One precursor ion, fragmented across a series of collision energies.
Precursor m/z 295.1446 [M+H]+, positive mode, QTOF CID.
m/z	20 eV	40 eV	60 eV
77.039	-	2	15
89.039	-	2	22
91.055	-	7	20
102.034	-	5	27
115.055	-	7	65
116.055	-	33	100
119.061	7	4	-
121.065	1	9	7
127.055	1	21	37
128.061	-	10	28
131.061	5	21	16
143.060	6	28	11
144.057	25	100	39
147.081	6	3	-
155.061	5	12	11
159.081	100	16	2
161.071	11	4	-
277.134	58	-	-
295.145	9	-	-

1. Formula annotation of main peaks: 277.134 C18H17N2O+; 161.071 C9H9N2O+; 159.081 C11H11O+; 155.061 C10H7N2+; 144.057 C10H8O+; 143.060 C9H7N2+; 131.061 C8H7N2+; 128.061 C10H8+
2. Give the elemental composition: C18H18N2O2
3. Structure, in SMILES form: COc1cccc(C2CC(O)CN2c2ccc(C#N)cc2)c1
